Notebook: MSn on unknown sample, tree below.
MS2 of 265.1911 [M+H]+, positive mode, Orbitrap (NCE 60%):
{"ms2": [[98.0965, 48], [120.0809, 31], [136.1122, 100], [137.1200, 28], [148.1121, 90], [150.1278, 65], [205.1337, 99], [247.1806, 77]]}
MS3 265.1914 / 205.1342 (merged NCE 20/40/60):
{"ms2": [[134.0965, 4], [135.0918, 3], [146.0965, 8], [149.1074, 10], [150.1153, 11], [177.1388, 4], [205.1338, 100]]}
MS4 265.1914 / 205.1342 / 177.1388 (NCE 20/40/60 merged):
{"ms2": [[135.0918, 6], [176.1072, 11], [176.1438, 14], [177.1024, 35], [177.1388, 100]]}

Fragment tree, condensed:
C15H25N2O2+, minus C3H8O gives C12H17N2O+, minus CO gives C11H17N2+
Provide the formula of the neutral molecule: C15H24N2O2. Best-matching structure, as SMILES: C12C3CCC[N+]1([O-])CCCC2C1CCCC(=O)N1C3. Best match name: Oxymatrine.
